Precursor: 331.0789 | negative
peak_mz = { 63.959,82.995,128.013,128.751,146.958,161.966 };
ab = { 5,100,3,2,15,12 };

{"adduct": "[M-H]-", "neutral_mass": "332.0864", "formula": "C13H20N2O4S2", "smiles": "CN(CC(=O)O)C1CCCN(S(=O)(=O)c2cccs2)CC1", "name": "2-{methyl[1-(thiophene-2-sulfonyl)azepan-4-yl]amino}acetic acid", "instrument": "Bruker timsTOF Pro 2", "collision_energy": "60 eV", "ccs": "191.3"}
